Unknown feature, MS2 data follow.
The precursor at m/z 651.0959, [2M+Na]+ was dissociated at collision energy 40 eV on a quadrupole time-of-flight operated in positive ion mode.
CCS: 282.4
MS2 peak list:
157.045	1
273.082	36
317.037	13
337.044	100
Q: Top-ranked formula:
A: C13H12F2N2O3S
Q: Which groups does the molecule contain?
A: sulfone, benzene ring, pyrimidine
Q: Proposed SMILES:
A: Cc1cnc(S(=O)(=O)Cc2ccc(OC(F)F)cc2)nc1
